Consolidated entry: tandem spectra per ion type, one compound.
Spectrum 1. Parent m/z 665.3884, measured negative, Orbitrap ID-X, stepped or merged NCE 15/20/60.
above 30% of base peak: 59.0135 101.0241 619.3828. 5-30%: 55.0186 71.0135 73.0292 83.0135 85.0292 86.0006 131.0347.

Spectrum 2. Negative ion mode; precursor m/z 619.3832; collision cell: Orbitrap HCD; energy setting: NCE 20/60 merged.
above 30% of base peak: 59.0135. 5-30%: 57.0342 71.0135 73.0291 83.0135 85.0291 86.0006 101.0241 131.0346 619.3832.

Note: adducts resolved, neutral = 620.3902 from 665.3884 as [M+HCOO]-; 620.3905 from 619.3832 as [M-H]-.
Q: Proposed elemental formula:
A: C35H56O9
Q: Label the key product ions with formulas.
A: from the [M+HCOO]- precursor, 619.3828 C35H55O9-; 101.0241 C4H5O3-; 85.0292 C4H5O2-; 71.0135 C3H3O2-; 59.0135 C2H3O2-
Q: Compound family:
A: Lipids and lipid-like molecules > Steroids and steroid derivatives > Steroidal glycosides
Q: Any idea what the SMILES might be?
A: CC(=CCCC(C)C1CC(O)C2(C)C3CCC4C(C)(C)C(OC5OCC(O)C(O)C5O)CCC45CC35CC(O)C12C)C(=O)O
